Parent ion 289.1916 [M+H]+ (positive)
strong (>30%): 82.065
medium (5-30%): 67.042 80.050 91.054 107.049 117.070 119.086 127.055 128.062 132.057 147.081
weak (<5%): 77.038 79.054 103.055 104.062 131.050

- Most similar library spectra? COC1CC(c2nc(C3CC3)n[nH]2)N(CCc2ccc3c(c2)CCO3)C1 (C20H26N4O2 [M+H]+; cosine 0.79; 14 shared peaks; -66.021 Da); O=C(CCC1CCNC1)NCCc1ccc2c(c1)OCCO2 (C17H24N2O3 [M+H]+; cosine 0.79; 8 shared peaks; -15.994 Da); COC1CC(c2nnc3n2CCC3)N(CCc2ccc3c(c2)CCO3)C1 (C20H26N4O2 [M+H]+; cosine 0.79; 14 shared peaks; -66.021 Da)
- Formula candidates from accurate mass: C17H24N2O2 (+1.9 ppm), C16H29ClO2 (-4.5 ppm), C12H24F4N2O (+6.4 ppm), C14H28N2O2S (-9.8 ppm); 10 CHNOPSFCl formulas within 10 ppm
- Anyone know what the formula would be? C17H24N2O2
- Unsaturation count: 7
- In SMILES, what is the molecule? O=C(CCC1CCNC1)NCCc1ccc2c(c1)CCO2
- State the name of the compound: N-[2-(2,3-dihydro-1-benzofuran-5-yl)ethyl]-3-(pyrrolidin-3-yl)propanamide
- Instrument: Bruker timsTOF Pro 2
- Which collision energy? 60 eV
- CCS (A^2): 162.8
